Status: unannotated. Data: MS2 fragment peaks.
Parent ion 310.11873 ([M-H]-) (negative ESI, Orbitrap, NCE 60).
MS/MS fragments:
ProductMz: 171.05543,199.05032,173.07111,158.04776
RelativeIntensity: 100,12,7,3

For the [M-H]- case the neutral comes to 310.11873 + 1.0073 = 311.1260 Da.
5 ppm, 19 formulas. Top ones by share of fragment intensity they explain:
C11H18N7O2P +0.2 ppm, 100%
C12H18ClN7O -0.4 ppm, 100%
C17H17N3O3 -3.2 ppm, 100%
Result: C17H17N3O3 (-3.2 ppm, RDBE 11). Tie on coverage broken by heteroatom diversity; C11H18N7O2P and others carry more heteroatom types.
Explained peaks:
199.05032 C11H7N2O2-, loss of C6H9NO
173.07111 C10H9N2O-, loss of C7H7NO2
171.05543 C10H7N2O-, loss of C7H9NO2
Annotation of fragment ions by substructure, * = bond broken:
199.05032 *C(=O)CCc1nc(=O)c2ccccc2[nH]1
173.07111 *CCc1nc(=O)c2ccccc2[nH]1
171.05543 *CCc1nc(=O)c2ccccc2[nH]1
The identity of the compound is c1ccoc1CCNC(=O)CCc1nc(=O)c2ccccc2[nH]1, formula C17H17N3O3.
